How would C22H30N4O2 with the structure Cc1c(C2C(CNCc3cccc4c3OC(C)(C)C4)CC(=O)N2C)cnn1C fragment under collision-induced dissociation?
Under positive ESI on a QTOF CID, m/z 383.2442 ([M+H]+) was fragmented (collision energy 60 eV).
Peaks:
m/z	RelativeIntensity [%]
65.0386	2
91.0543	59
105.0704	14
119.0497	100
128.0625	4
133.0650	6
133.1016	5
143.0859	3
146.0726	4
161.0969	48
